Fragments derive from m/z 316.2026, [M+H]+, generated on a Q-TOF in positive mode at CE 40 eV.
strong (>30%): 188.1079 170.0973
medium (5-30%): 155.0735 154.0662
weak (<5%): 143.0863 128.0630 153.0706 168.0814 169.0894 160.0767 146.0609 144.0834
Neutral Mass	315.1947
Formula	C18H25N3O2
Fragments	188.1079 C12H14NO+; 170.0973 C12H12N+; 155.0735 C11H9N+
Rdbe	8
Smiles	c1(C(=O)NC2CCC(=O)N(C)C2)cc(C)ccc1N1CCCC1
